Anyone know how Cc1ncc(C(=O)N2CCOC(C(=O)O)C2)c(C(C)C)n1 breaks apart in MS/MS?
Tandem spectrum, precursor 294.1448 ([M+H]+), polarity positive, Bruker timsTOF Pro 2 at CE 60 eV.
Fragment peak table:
67.055;42  77.039;55  80.050;46  81.058;48  94.066;100
96.081;33  121.077;59(C7H9N2+)  122.061;36
Ion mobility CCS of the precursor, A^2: 168.1
